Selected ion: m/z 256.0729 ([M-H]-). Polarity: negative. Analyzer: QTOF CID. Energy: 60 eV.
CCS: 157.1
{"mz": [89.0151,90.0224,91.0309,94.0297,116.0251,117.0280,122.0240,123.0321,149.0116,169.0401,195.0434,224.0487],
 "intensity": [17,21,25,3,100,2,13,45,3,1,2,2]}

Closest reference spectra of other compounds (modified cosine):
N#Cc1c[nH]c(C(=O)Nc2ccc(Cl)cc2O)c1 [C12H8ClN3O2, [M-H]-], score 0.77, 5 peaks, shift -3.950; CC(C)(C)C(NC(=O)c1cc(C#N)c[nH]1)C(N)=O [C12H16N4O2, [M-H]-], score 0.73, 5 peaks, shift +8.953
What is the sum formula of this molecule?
C13H11N3O3
What's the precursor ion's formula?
C13H10N3O3-
What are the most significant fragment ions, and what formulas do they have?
123.0321 C6H5NO2-, 116.0251 C6H2N3-, 91.0309 C5H3N2-, 90.0224 C5H2N2-, 89.0151 C5HN2-
Structure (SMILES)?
COc1ccc(O)c(NC(=O)c2cc(C#N)c[nH]2)c1
